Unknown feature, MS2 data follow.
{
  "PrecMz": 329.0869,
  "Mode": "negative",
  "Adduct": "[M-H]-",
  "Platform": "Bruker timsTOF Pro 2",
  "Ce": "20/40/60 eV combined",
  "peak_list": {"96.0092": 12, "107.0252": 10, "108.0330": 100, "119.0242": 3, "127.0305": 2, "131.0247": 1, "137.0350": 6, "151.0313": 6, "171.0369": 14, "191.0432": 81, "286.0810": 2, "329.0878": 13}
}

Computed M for [M-H]-: 329.0869 + 1.0073 = 330.0942
Accurate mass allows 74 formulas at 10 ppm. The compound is C13H13F3N4O3 (+0.6 ppm, 8 rings plus double bonds).
MS2 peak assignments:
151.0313 C7H4FN2O-, loss of C6H8F2N2O2
137.0350 C6H5N2O2-, loss of C7H7F3N2O
119.0242 C6H3N2O-, loss of C7H9F3N2O2
108.0330 C5H4N2O-, loss of C8H8F3N2O2
107.0252 C5H3N2O-, loss of C8H9F3N2O2
Assign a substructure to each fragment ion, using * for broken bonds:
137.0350 *C(=O)NCc1cc(C)no1
119.0242 *C(=O)Nc1ccc(*)nc1
108.0330 *Nc1ccc(O*)nc1
107.0252 *Nc1ccc(O*)nc1
Formula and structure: C13H13F3N4O3; Cc1cc(CNC(=O)Nc2ccc(OCC(F)(F)F)nc2)on1
